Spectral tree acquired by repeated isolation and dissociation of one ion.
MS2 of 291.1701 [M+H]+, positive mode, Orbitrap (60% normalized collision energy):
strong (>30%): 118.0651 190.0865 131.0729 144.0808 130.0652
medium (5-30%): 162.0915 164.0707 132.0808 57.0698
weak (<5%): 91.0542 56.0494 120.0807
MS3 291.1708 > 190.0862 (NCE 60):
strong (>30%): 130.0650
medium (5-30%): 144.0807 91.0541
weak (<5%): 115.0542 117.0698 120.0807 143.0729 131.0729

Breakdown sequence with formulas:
C16H23N2O3+ -(C5H11NO)-> C11H12NO2+
Q: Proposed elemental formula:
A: C16H22N2O3
Q: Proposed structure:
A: CC(C)(C)OC(=O)CN1C(=O)C(N)CCc2ccccc21
